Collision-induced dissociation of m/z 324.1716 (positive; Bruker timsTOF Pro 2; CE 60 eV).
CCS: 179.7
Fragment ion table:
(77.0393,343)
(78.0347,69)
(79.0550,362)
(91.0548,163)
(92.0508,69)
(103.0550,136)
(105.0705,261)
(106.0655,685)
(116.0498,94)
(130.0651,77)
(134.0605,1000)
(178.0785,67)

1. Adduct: [M+H]+
2. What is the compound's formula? C19H21N3O2
3. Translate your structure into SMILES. Cc1ccccc1C1C(=O)NCCN1Cc1cccc(C(N)=O)c1
4. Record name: 3-{[2-(2-methylphenyl)-3-oxopiperazin-1-yl]methyl}benzamide
